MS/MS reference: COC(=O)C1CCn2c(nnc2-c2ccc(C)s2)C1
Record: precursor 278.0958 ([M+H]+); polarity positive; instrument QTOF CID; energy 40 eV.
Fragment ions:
| m/z | rel. int. | ion |
|---|---|---|
| 218.075 | 999 | C11H12N3S+ |
| 278.097 | 349 | C13H16N3O2S+ |
| 124.022 | 230 |  |
| 216.060 | 119 | C11H10N3S+ |
| 95.061 | 75 |  |
| 178.044 | 69 | C8H8N3S+ |
| 179.052 | 63 |  |
| 78.034 | 43 |  |
| 203.052 | 37 |  |
| 139.033 | 34 |  |
| 246.070 | 26 | C12H12N3OS+ |
| 138.025 | 25 |  |
| 112.022 | 21 |  |
| 192.060 | 21 | C9H10N3S+ |
